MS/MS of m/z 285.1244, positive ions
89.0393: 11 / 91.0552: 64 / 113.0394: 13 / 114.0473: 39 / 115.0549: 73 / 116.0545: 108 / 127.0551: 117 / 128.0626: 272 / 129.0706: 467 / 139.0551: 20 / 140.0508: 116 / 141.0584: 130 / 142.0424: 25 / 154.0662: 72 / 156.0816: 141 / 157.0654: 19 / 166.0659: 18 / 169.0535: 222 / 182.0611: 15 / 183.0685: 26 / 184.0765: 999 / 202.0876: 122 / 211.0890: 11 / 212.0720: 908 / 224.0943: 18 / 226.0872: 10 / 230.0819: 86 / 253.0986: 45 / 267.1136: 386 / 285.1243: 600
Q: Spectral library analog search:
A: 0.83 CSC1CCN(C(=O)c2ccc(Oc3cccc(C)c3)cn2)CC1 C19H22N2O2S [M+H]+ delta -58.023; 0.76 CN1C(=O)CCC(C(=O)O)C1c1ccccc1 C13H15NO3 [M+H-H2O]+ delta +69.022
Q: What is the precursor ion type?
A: [M+H-CH3OH]+
Q: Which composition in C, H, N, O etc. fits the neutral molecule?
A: C17H20N2O4
Q: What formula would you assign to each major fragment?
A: 267.1136 C16H15N2O2+; 212.0720 C13H10NO2+; 184.0765 C12H10NO+; 169.0535 C11H7NO+; 156.0816 C11H10N+; 154.0662 C11H8N+; 141.0584 C10H7N+; 140.0508 C10H6N+
Q: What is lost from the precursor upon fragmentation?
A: H2O (water) to 267.1136
Q: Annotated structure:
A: COC(CNC(=O)c1ccc(Oc2cccc(C)c2)cn1)OC
Q: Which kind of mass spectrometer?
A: Bruker timsTOF Pro 2
Q: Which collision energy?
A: stepped 20/40/60 eV
Q: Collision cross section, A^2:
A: 169.1
